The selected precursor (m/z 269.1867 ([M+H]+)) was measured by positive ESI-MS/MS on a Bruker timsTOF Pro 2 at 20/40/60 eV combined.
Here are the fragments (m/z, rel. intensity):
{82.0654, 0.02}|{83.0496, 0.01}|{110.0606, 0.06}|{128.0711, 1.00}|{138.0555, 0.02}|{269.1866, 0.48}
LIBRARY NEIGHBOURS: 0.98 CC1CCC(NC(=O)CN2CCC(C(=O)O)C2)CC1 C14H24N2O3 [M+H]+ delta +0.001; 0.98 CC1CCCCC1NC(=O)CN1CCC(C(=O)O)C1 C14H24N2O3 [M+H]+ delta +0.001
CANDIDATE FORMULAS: C14H24N2O3 (+2.7 ppm), C12H26F2N2S (+3.5 ppm), C12H21FN6 (-6.5 ppm), C14H27ClF2 (+9.3 ppm); 10 CHNOPSFCl formulas within 10 ppm
FORMULA: C14H24N2O3
SMILES: O=C(CN1CCC(C(=O)O)C1)NC1CCCCCC1
